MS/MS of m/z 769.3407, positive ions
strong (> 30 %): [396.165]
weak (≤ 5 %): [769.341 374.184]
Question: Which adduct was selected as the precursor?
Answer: [2M+Na]+
Question: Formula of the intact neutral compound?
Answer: C18H23N5O4
Question: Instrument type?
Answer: Bruker timsTOF Pro 2
Question: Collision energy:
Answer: 20 eV
Question: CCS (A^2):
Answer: 261.5
